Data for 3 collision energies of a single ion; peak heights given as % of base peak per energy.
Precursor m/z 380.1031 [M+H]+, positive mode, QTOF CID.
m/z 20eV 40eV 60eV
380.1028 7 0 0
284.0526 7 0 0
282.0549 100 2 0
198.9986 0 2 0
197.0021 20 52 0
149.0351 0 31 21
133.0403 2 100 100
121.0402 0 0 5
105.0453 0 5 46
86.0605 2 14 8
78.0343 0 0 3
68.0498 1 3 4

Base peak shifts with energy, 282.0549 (C11H12N3O4S+) first, then 133.0403 (C7H5N2O+) at the top of the ramp.
Base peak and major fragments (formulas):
282.0549 C11H12N3O4S+; 197.0021 C7H5N2O3S+; 149.0351 C7H5N2O2+; 133.0403 C7H5N2O+; 105.0453 C6H5N2+; 86.0605 C4H8NO+
Anyone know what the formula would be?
C15H17N5O5S
Please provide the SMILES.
CCc1noc(C2CC(O)CN2S(=O)(=O)c2ccc3[nH]c(=O)[nH]c3c2)n1
